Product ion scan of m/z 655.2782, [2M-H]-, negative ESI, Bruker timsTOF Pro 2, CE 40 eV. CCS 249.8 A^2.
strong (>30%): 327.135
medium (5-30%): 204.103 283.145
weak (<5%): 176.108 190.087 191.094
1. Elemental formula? C18H20N2O4
2. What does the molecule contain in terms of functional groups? carboxylic acid; amide; benzene ring; pyridine
3. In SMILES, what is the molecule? CC(C)C(NC(=O)c1cccc(OCc2cccnc2)c1)C(=O)O
4. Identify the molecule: (2R)-3-methyl-2-({3-[(pyridin-3-yl)methoxy]phenyl}formamido)butanoic acid
